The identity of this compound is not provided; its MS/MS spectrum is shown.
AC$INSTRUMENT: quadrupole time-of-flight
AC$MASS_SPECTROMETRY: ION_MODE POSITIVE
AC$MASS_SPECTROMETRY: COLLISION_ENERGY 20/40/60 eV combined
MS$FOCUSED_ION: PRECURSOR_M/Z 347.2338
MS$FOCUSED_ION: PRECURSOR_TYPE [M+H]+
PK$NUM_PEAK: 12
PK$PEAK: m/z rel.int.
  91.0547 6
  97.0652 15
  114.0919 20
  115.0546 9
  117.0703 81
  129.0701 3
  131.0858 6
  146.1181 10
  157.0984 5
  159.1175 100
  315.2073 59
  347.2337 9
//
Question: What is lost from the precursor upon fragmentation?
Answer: CH4O (methanol) to 315.2073
Question: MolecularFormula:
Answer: C20H30N2O3
Question: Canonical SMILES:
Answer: c1ccc2c(c1)CCC(C)(C)C2NC(=O)NCC1(OC)CCOCC1
Question: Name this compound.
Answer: 1-(2,2-dimethyl-1,2,3,4-tetrahydronaphthalen-1-yl)-3-[(4-methoxyoxan-4-yl)methyl]urea
